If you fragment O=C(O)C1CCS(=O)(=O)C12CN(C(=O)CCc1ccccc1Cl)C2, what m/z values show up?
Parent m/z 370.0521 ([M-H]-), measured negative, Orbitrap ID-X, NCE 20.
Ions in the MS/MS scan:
- over 30%: 326.0616 [C15H17ClNO3S-] 63.9619 [O2S-] 370.0516 [C16H17ClNO5S-] 262.0995 [C15H17ClNO-] 64.9697 [HO2S-] 306.0897 [C16H17ClNO3-] 304.0739 [C16H15ClNO3-] 160.0431 [C6H10NO2S-]
